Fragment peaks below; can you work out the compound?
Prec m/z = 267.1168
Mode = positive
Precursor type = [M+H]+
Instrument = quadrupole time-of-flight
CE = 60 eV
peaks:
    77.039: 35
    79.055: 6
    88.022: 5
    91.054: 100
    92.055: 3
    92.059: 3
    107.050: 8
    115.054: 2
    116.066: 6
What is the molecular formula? C13H18N2O2S
Annotation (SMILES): CCOc1ccccc1CNC(=O)C1CSCN1
Compound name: N-[(2-ethoxyphenyl)methyl]-1,3-thiazolidine-4-carboxamide
